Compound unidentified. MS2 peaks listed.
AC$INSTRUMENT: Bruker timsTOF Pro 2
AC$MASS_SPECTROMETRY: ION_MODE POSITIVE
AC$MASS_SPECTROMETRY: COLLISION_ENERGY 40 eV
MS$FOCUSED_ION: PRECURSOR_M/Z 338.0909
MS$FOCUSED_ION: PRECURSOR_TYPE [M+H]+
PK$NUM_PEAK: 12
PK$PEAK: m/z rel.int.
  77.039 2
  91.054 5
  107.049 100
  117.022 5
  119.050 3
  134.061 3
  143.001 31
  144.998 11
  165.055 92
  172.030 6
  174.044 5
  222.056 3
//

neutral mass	337.0829
precursor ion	C15H17ClN3O4+
fragments	174.044 C6H9ClN3O+; 165.055 C9H9O3+; 143.001 C5H4ClN2O+; 119.050 C8H7O+; 117.022 C4H6ClN2+; 107.049 C7H7O+; 91.054 C7H7+
diagnostic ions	107.049 = hydroxybenzyl; 91.054 = benzyl/tropylium; 77.039 = phenyl
formula	C15H16ClN3O4
rdbe	9
groups	carboxylic acid; amide; benzene ring; pyrazole; aryl chloride
name	2-(4-{[1-(4-chloro-1-methyl-1H-pyrazol-5-yl)-N-methylformamido]methyl}phenoxy)acetic acid
smiles	CN(Cc1ccc(OCC(=O)O)cc1)C(=O)c1c(Cl)cnn1C
